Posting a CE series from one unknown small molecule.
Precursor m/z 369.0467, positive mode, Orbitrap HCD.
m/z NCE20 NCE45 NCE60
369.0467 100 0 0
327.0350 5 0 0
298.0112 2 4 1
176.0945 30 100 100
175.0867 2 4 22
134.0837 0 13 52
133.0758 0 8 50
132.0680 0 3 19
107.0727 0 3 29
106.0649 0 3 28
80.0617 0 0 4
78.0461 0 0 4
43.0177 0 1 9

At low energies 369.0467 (C16H15ClFN2O3S+) dominates the spectrum; 176.0945 (C10H12N2O+) does so at high energies.
What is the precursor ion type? [M+H]+. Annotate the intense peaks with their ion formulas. 176.0945 C10H12N2O+; 175.0867 C10H11N2O+; 134.0837 C8H10N2+; 133.0758 C8H9N2+; 132.0680 C8H8N2+; 107.0727 C7H9N+; 106.0649 C7H8N+. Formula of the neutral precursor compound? C16H14ClFN2O3S. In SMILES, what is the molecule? CC(=O)N1Cc2ccc(NS(=O)(=O)c3cc(F)cc(Cl)c3)cc2C1.
